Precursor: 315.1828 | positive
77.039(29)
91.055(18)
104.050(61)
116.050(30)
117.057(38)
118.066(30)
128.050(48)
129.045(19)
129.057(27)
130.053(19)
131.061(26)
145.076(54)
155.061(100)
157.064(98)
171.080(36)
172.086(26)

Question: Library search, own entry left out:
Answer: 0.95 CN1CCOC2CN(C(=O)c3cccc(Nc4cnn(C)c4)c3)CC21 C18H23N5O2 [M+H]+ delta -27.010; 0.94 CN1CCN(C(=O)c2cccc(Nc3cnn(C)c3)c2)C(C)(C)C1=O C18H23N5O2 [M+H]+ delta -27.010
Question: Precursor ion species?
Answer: [M+H]+
Question: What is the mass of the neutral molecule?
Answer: 314.1743
Question: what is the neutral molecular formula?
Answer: C17H22N4O2
Question: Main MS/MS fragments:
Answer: 157.064 C11H9O+; 155.061 C10H7N2+; 104.050 C7H6N+
Question: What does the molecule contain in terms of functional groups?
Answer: amide, aniline nitrogen, benzene ring, pyrazole
Question: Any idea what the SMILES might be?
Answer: CC1CC(NC(=O)c2cccc(Nc3cnn(C)c3)c2)CCO1
Question: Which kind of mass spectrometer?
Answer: Bruker timsTOF Pro 2
Question: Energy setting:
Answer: 60 eV
Question: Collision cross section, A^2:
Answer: 181.1
